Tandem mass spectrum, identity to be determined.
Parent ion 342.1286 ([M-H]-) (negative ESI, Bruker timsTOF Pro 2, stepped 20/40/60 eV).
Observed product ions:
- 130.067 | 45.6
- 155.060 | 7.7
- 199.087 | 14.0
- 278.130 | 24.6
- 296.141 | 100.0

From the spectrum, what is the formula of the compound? C18H21N3O2S
Deduced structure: Cc1ccc2cc(C(=O)N3CSCC3C(=O)NCC3CC3)[nH]c2c1
